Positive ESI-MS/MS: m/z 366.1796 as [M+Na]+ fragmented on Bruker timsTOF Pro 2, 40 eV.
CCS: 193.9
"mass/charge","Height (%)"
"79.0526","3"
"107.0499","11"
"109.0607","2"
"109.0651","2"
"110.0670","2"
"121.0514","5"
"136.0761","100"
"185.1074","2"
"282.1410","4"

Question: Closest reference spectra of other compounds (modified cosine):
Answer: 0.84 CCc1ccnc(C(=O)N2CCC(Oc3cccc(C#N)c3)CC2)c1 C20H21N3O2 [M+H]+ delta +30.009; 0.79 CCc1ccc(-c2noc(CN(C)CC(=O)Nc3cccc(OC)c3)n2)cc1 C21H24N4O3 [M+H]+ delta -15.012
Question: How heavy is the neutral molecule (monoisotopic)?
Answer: 343.1896
Question: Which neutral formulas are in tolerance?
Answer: C12H31ClN5O2P (0.0 ppm), C14H28F3N3OS (-0.4 ppm), C16H26FN3O4 (-1.0 ppm), C19H25N3O3 (+2.3 ppm), C9H26FN9O2S (-3.0 ppm); 39 CHNOPSFCl formulas within 10 ppm
Question: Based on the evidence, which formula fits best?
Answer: C19H25N3O3
Question: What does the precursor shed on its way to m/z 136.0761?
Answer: C11H15N2NaO2
Question: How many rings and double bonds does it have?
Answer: 9
Question: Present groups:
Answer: amide, methoxy, benzene ring
Question: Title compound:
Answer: 3-cyclopentyl-N-[(2-methoxyphenyl)(5-methyl-1,2,4-oxadiazol-3-yl)methyl]propanamide
Question: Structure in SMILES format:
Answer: COc1ccccc1C(NC(=O)CCC1CCCC1)c1noc(C)n1
